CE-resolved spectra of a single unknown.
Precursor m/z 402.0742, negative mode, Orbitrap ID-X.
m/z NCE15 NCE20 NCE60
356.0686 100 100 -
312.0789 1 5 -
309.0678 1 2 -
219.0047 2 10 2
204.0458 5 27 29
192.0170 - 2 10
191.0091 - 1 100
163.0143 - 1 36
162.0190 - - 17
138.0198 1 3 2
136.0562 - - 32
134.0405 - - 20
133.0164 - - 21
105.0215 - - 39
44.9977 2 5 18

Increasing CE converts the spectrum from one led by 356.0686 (C17H11FN3O5-) to one led by 191.0091 (C8H3N2O4-).
Ion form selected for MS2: [M+HCOO]-. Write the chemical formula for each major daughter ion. 356.0686 C17H11FN3O5-; 191.0091 C8H3N2O4-; 163.0143 C7H3N2O3-; 162.0190 C8H4NO3-; 136.0562 C8H7FN-; 134.0405 C8H5FN-; 133.0164 C7H3NO2-; 105.0215 C6H3NO-. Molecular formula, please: C17H12FN3O5. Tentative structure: O=C(Cn1c(=O)oc2cc([N+](=O)[O-])ccc21)N1CCc2ccc(F)cc21.
